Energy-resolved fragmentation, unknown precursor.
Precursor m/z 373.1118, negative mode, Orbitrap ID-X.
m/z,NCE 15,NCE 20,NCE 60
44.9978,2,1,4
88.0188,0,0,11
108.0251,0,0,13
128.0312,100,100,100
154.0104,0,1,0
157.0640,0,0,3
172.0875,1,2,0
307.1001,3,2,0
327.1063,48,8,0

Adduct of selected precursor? [M+HCOO]-. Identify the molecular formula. C17H14F2N4O. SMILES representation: Cn1ncc(NC(=O)Nc2ccc(F)cc2F)c1-c1ccccc1.
